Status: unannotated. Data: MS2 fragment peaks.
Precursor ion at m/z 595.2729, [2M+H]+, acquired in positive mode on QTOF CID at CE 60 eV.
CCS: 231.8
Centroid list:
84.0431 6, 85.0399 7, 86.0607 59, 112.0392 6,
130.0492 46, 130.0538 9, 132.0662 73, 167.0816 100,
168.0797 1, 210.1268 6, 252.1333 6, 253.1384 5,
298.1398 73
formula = C13H19N3O5
smiles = CC(C)(C)c1cc(NC(=O)N2CCOC(C(=O)O)C2)no1
